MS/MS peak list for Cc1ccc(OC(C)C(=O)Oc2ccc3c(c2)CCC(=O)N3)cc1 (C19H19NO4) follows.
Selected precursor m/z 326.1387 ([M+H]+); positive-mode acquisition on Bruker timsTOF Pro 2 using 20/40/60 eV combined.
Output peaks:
141.0704 9 C11H9+
142.0782 10 C11H10+
157.1019 73
213.0918 100 C14H13O2+
298.1447 22 C18H20NO3+
326.1391 3 C19H20NO4+
